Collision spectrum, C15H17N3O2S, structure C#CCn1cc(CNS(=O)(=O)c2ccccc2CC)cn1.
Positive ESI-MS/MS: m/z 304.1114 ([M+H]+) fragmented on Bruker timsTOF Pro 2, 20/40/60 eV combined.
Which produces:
{"mz_values": [304.112,119.061,107.061,105.070,169.032,96.056,134.072,80.050], "intensity_values": [100,75,74,50,22,22,18,15], "ann": ["C15H18N3O2S+","C7H7N2+","C6H7N2+","C8H9+","C8H9O2S+","C4H6N3+","C7H8N3+","C5H6N+"]}
Ion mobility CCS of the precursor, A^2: 175.8
